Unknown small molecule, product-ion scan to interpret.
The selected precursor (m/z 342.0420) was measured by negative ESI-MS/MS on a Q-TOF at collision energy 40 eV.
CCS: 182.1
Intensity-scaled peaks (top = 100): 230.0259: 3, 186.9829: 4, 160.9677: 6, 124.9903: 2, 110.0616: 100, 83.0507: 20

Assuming [M-H]-, subtracting the adduct gives 342.0420 + 1.0073 = 343.0493 Da for the neutral.
My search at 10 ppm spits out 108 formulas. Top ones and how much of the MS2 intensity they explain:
C11H18ClNO7S +0.1 ppm, 100%
C10H18NO8PS +0.6 ppm, 100%
C9H12ClF2N5O5 -0.7 ppm, 100%
C14H15Cl2N3O3 +0.7 ppm, 100%
Tied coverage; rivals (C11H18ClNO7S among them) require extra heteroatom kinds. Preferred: C14H15Cl2N3O3, +0.7 ppm, RDBE 8.
Consistent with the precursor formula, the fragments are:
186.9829 C7H5Cl2N2-, loss of C7H9NO3
160.9677 C5H3Cl2N2-, loss of C9H11NO3
110.0616 C6H8NO-, loss of C8H6Cl2N2O2
83.0507 C5H7O-, loss of C9H7Cl2N3O2
Which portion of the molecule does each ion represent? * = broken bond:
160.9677 *N(*)c1ncc(Cl)cc1Cl
Confirmed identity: 1-[4-(3,5-dichloropyridin-2-yl)piperazine-1-carbonyl]cyclopropane-1-carboxylic acid, C14H15Cl2N3O3, c1c(Cl)cnc(N2CCN(C(=O)C3(C(=O)O)CC3)CC2)c1Cl
